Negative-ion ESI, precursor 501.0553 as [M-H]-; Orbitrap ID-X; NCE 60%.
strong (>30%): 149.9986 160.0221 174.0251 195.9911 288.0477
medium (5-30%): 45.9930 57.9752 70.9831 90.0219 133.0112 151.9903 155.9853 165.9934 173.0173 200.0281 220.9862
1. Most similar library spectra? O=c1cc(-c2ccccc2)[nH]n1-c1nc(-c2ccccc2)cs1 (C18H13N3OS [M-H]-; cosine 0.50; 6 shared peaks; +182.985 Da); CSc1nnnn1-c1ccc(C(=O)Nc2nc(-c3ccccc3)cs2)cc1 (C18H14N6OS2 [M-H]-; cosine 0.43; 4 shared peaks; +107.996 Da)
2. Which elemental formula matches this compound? C24H15ClN6O3S
3. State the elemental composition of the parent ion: C24H14ClN6O3S-
4. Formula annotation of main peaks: 160.0221 C9H6NS-, 155.9853 C6H3ClNO2-, 45.9930 NO2-
5. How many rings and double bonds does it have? 20
6. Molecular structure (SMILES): O=c1c(N=Nc2ccc(Cl)c([N+](=O)[O-])c2)c(-c2ccccc2)[nH]n1-c1nc(-c2ccccc2)cs1
